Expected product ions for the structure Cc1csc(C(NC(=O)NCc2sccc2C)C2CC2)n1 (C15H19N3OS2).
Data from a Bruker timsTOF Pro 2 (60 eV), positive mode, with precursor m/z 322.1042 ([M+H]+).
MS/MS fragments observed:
mz = np.array([137.030, 150.038, 111.027, 152.053, 112.022, 113.030, 118.065, 119.073, 77.039, 136.022, 139.026, 67.055, 80.050, 78.047, 72.003, 78.033])
int = np.array([999, 469, 453, 306, 199, 140, 85, 80, 79, 68, 58, 45, 41, 38, 36, 35])
CCS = 172.3
